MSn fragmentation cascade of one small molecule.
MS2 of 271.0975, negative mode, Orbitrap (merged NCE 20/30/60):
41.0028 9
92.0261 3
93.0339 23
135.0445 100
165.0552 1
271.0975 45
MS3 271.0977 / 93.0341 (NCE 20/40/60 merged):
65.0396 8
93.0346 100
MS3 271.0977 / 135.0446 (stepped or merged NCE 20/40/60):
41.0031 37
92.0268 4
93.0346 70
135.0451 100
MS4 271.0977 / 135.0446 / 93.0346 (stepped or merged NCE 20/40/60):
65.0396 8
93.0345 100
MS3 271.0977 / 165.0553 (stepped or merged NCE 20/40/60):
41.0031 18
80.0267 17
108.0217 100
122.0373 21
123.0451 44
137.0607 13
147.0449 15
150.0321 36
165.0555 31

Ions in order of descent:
C16H15O4-, minus C10H10O3 gives C6H5O-
C16H15O4-, minus C8H8O2 gives C8H7O2-, minus C2H2O gives C6H5O-
C16H15O4-, minus C7H6O gives C9H9O3-
1. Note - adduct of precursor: [M-H]-
2. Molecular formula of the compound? C16H16O4
3. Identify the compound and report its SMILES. COc1cc(O)ccc1CCC(=O)c1ccc(O)cc1
4. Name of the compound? Loureirin C
